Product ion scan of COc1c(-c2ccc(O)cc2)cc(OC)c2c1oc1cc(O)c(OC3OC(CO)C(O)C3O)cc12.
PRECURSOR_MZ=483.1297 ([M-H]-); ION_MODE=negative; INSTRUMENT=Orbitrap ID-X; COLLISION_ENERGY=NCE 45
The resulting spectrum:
DOMINANT (30-100%): 321.0384,335.0538,320.0307,351.0847,336.0617 | INTERMEDIATE (5-30%): 350.0770,334.0457,349.0684 | MINOR (0-5%): 453.0793,245.0446
